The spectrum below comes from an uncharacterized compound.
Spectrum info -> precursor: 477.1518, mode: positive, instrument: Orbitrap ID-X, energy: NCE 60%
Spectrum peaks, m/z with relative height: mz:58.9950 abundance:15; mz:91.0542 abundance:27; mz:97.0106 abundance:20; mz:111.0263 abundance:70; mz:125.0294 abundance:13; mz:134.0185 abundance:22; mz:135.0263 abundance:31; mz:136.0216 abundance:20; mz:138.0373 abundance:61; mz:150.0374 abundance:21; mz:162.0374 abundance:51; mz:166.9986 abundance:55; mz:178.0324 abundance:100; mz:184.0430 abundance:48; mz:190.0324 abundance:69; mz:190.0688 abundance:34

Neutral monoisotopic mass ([M+H]+): 477.1518 - 1.0073 = 476.1445 Da
The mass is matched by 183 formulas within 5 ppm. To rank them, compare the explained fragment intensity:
C12H24F3N10O3PS +0.4 ppm, 100%
C21H22F2N6O3S +0.6 ppm, 100%
C23H28N2O5S2 +1.2 ppm, 100%
C18H27Cl2FN8S +1.0 ppm, 92%
C17H27F3N2O8S +1.1 ppm, 92%
Equal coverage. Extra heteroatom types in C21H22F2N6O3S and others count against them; C23H28N2O5S2 stands (+1.2 ppm, RDBE 11).
Assign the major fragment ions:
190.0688 C11H12NS+, loss of C12H17NO5S
190.0324 C10H8NOS+, loss of C13H21NO4S
184.0430 C8H10NO2S+, loss of C15H19NO3S
178.0324 C9H8NOS+, loss of C14H21NO4S
166.9986 C8H7S2+, loss of C15H22N2O5
138.0373 C7H8NS+, loss of C16H21NO5S
111.0263 C6H7S+, loss of C17H22N2O5S
Can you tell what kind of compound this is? Amino acids, peptides, and analogues
This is Temocapril (C23H28N2O5S2): CCOC(=O)C(CCc1ccccc1)NC1CSC(c2cccs2)CN(CC(=O)O)C1=O
Can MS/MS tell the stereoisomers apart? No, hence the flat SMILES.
